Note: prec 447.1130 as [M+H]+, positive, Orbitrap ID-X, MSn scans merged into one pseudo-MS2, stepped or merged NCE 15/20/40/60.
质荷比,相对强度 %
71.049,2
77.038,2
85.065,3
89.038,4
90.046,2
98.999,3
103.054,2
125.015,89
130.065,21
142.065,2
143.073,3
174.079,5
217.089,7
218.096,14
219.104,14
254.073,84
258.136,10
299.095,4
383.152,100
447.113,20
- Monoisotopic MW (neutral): 446.1067
- Formulas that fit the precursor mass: C22H26Cl2F2OS (+1.7 ppm), C22H23ClN2O4S (-2.2 ppm), C26H14F4N2O (+3.4 ppm); 162 CHNOPSFCl formulas within 5 ppm
- Based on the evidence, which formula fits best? C22H23ClN2O4S
- Diagnostic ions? 125.015 = chlorobenzyl, 77.038 = phenyl
- Which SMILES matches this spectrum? O=C(Cn1cc(S(=O)(=O)Cc2ccccc2Cl)c2ccccc21)NCC1CCCO1
